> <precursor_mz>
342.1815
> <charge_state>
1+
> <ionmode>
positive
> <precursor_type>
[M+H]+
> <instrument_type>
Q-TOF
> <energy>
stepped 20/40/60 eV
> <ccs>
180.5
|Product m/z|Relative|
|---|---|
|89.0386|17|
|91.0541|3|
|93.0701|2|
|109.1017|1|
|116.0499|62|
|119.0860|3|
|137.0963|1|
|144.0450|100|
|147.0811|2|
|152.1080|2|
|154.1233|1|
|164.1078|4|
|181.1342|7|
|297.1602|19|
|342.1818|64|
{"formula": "C19H23N3O3", "smiles": "Cc1cc(C#N)ccc1C(=O)N1CCC(C2CCC(C(N)=O)O2)CC1", "name": "(2R,5S)-5-[1-(4-cyano-2-methylbenzoyl)piperidin-4-yl]oxolane-2-carboxamide"}
